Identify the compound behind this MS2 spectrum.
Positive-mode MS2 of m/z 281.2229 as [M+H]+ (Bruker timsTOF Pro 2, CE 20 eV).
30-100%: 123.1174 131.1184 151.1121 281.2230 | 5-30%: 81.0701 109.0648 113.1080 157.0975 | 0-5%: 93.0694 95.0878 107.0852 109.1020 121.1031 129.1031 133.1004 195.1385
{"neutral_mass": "280.2151", "precursor_ion": "C16H29N2O2+", "fragments": "151.1121 C10H15O+; 131.1184 C6H15N2O+; 123.1174 C9H15+", "formula": "C16H28N2O2", "rdbe": "4", "groups": "amide; alcohol; tertiary amine; piperazine", "name": "2-{4-[2,2-dimethyl-3-(2-methylprop-1-en-1-yl)cyclopropanecarbonyl]piperazin-1-yl}ethan-1-ol", "smiles": "CC(C)=CC1C(C(=O)N2CCN(CCO)CC2)C1(C)C"}
